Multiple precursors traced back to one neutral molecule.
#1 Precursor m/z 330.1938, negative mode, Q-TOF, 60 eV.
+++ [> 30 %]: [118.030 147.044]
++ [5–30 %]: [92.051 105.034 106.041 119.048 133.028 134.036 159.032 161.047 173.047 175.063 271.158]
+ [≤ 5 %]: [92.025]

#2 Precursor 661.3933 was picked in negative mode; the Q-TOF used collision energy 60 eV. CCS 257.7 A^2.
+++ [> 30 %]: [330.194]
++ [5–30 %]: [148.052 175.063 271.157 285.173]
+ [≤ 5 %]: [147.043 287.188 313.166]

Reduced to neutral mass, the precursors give 331.2011 from 330.1938 as [M-H]-, 331.2003 from 661.3933 as [2M-H]-.
FORMULA: C17H25N5O2
FRAGMENTS: from the [2M-H]- precursor, 330.194 C17H24N5O2-, 285.173 C16H21N4O-, 271.157 C15H19N4O-, 175.063 C8H7N4O-, 148.052 C7H6N3O-
SMILES: NC(=O)CN(CCC1CCCCC1)Cc1cc(=O)n2nccc2[nH]1
